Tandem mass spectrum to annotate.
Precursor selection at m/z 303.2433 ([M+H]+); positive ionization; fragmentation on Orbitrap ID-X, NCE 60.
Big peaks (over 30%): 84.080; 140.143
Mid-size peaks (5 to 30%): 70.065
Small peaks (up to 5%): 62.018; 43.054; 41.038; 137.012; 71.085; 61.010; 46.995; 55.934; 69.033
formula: C19H30N2O
smiles: Cc1cc(C)c(NC(=O)C2CCCN2CCC(C)C)c(C)c1
name: 1-isopentyl-N-mesityl-2-pyrrolidinecarboxamide
